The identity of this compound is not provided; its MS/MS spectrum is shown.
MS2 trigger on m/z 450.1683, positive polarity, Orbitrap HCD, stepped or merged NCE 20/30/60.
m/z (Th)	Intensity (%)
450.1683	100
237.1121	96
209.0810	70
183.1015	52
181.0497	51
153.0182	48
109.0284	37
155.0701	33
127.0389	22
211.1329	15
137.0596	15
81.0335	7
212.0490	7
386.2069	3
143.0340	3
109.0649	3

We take [M+H]+, so the intact neutral weighs 450.1683 - 1.0073 = 449.1610 Da.
Formula: C21H27N3O6S, -2.3 ppm, RDBE 10 (one of 100 candidates at 5 ppm).
Assigned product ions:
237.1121 C13H17O4+, loss of C8H11N3O2S
212.0490 C8H10N3O2S+, loss of C13H18O4
211.1329 C12H19O3+, loss of C9H9N3O3S
209.0810 C11H13O4+, loss of C10H15N3O2S
183.1015 C10H15O3+, loss of C11H13N3O3S
Substructures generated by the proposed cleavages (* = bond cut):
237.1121 *C(=O)c1cc(OCC)c(OCC)c(OCC)c1
212.0490 *Nc1ccc2c(c1)N(C)S(=O)(=O)N2C
211.1329 *c1cc(OCC)c(OCC)c(OCC)c1
Hence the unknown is CCOc1cc(C(=O)Nc2ccc3c(c2)N(C)S(=O)(=O)N3C)cc(OCC)c1OCC, corresponding to C21H27N3O6S.
